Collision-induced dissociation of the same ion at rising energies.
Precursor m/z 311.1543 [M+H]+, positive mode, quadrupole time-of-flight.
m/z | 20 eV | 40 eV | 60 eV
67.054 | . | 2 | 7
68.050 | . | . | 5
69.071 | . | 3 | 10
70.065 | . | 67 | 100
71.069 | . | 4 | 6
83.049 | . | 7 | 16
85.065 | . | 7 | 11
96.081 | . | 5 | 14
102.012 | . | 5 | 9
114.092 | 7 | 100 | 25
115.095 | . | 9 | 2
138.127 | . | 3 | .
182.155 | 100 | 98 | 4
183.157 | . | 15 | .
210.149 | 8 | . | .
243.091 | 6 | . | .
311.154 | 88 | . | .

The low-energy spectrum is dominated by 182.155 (C11H20NO+), the high-energy spectrum by 70.065 (C4H8N+).
Fragments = 182.155 C11H20NO+; 114.092 C6H12NO+; 96.081 C6H10N+; 85.065 C5H9O+; 83.049 C5H7O+; 70.065 C4H8N+
Formula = C14H22N4O2S
Smiles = n1csc(NC(=O)CN(CC2CCCO2)C2CCCC2)n1
